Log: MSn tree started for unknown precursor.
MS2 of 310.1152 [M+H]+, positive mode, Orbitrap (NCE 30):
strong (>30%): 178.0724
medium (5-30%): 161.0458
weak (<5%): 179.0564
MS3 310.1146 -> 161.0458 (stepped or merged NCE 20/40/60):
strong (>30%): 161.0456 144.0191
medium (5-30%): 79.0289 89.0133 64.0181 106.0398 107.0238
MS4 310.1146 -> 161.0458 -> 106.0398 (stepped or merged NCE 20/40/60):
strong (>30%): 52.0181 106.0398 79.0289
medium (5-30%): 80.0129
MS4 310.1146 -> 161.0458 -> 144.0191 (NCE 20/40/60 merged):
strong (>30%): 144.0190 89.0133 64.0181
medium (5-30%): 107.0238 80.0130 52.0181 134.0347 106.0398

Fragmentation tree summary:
C12H16N5O5+ -(C5H11NO4)-> C7H5N4O+ -(C2HNO)-> C5H4N3+
C12H16N5O5+ -(C5H11NO4)-> C7H5N4O+ -(H3N)-> C7H2N3O+
FORMULA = C12H15N5O5
CLASS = Pyrrolopyrimidine nucleosides and nucleotides
SMILES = NC(=O)c1cn(C2OC(CO)C(O)C2O)c2ncnc(N)c12
NAME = sangivamycin
MAIN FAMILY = Streptomycetaceae
